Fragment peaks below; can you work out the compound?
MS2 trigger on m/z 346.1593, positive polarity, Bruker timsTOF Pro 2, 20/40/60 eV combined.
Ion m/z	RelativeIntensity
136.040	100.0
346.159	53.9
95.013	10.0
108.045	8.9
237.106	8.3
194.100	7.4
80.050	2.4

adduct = [M+H]+
neutral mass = 345.1511
precursor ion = C18H24N3O2S+
formula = C18H23N3O2S
groups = amide, pyridine, piperidine, thiazole
smiles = CC(C)c1csc(C2CCCN(C(=O)c3ccc(=O)n(C)c3)C2)n1
name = 1-methyl-5-{3-[4-(propan-2-yl)-1,3-thiazol-2-yl]piperidine-1-carbonyl}-1,2-dihydropyridin-2-one
